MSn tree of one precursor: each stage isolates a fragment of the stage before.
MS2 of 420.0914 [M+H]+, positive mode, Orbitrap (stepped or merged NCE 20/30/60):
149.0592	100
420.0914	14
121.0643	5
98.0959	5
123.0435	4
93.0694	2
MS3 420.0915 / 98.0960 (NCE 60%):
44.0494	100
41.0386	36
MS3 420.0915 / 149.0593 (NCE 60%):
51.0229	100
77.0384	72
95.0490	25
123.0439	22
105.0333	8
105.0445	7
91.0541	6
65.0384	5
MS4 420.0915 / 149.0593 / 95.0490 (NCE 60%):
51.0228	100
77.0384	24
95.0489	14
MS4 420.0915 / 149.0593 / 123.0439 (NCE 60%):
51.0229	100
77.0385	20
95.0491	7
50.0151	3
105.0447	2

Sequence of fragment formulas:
C19H23BrN3O3+, minus C13H11BrN2O3 gives C6H12N+
C19H23BrN3O3+, minus C10H14BrN3O gives C9H9O2+, minus C3H2O gives C6H7O+
C19H23BrN3O3+, minus C10H14BrN3O gives C9H9O2+, minus C2H2 gives C7H7O2+
{"formula": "C19H22BrN3O3", "smiles": "Brc1cnc(OCC2CCCN(Cc3ccc4c(c3)OCCO4)C2)nc1"}
